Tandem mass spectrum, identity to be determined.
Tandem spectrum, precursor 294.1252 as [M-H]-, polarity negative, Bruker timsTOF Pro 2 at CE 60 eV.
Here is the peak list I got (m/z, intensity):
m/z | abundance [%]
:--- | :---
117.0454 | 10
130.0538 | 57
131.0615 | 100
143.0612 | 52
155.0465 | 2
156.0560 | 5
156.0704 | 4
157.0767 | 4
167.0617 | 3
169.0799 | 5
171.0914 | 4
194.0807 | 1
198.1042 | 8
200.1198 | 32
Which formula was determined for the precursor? C17H16N3O2-. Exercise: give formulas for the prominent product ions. 200.1198 C12H14N3-, 198.1042 C12H12N3-, 171.0914 C11H11N2-, 156.0560 C9H6N3-, 143.0612 C9H7N2-, 131.0615 C8H7N2-, 130.0538 C8H6N2-, 117.0454 C7H5N2-. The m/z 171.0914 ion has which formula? C11H11N2-. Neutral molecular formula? C17H17N3O2. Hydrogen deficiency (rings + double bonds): 11. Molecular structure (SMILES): O=C(c1ccoc1)N1CCCC(c2nc3ccccc3[nH]2)C1. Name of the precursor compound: 2-[1-(furan-3-carbonyl)piperidin-3-yl]-1H-1,3-benzodiazole.
